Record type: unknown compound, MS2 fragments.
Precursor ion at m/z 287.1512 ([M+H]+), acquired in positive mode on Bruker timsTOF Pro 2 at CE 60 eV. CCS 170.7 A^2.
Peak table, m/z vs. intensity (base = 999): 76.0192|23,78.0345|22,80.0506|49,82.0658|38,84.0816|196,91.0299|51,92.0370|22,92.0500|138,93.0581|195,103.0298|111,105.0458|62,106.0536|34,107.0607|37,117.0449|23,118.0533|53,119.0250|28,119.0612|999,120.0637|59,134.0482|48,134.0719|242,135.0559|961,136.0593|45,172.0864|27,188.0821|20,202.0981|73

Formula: C15H18N4O2
Smiles: CC(=O)N1CCC(C)(c2nc(-c3ccc(C)nc3)no2)C1
